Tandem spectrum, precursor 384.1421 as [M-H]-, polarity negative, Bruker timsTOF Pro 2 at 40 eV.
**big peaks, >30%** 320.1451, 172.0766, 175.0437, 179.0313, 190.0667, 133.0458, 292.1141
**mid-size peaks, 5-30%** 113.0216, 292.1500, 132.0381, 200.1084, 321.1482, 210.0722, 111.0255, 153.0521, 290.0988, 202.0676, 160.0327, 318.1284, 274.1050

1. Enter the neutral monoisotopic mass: 385.1489
2. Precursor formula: C22H20F2NO3-
3. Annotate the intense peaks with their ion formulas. 320.1451 C21H19FNO-, 292.1141 C19H15FNO-, 190.0667 C14H8N-, 179.0313 C10H5F2O-, 175.0437 C10H6FNO-, 172.0766 C11H10NO-, 133.0458 C9H6F-, 113.0216 C6H3F2-
4. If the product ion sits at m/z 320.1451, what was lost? CHFO2
5. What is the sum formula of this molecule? C22H21F2NO3
6. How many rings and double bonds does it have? 12
7. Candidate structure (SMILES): O=C(C1CC1c1cccc(F)c1F)N1CCC(C(=O)O)(c2ccccc2)CC1
